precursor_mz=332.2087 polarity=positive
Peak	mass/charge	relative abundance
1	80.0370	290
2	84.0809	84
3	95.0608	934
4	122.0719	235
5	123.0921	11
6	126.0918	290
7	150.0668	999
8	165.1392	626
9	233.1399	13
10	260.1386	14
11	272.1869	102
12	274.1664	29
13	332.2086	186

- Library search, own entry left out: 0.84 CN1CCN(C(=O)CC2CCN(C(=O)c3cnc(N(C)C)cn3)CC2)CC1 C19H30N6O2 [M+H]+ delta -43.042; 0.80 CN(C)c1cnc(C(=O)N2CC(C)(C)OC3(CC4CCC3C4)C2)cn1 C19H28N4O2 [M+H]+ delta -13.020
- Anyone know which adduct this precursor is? [M+H]+
- MolecularFormula: C17H25N5O2
- Fragmentation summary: 165.1392 C10H17N2+, 150.0668 C7H8N3O+, 126.0918 C7H12NO+, 122.0719 C6H8N3+, 80.0370 C4H4N2+
- SMILES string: CC(=O)N(CC1CCCN1C(=O)c1cnc(N(C)C)cn1)C1CC1
- Instrument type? Bruker timsTOF Pro 2
- Collision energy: stepped 20/40/60 eV
- Collision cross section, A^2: 177.4
